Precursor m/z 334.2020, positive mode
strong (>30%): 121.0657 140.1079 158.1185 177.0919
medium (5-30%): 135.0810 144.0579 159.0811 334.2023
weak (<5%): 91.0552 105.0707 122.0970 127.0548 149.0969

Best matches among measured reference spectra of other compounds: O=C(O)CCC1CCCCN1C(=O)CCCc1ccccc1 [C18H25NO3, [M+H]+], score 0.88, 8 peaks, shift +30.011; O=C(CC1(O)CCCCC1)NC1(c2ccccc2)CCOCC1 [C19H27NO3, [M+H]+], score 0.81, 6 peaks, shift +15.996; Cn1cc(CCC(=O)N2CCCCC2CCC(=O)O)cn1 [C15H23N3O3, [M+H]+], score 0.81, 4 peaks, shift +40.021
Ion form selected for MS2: [M+H]+
Anyone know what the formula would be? C19H27NO4
Deduce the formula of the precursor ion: C19H28NO4+
What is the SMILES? COc1ccc(CCCC(=O)N2CCCCC2CCC(=O)O)cc1
MS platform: Bruker timsTOF Pro 2
Which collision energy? 20/40/60 eV combined
CCS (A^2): 173.0
